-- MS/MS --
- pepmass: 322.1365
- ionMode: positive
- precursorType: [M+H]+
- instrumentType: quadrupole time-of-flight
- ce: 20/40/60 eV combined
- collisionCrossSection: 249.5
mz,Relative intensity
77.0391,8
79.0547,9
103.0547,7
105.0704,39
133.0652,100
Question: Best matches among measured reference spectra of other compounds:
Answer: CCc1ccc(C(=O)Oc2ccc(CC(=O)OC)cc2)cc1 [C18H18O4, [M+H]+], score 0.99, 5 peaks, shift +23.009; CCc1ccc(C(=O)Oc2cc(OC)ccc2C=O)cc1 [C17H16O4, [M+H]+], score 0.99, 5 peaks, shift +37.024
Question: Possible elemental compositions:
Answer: C16H17F2N3O2 (+1.1 ppm), C13H18F3N3O3 (-2.5 ppm), C8H22ClF2N7S (-6.8 ppm), C9H20N7O4P (-6.9 ppm); 42 CHNOPSFCl formulas within 10 ppm
Question: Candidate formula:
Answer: C16H17F2N3O2
Question: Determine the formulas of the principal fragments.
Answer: 133.0652 C9H9O+; 105.0704 C8H9+; 77.0391 C6H5+
Question: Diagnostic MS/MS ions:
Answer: 77.0391 = phenyl
Question: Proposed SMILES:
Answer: c1c(C)cc(C)cc1C(=O)NC1(c2noc(C(F)F)n2)CCC1
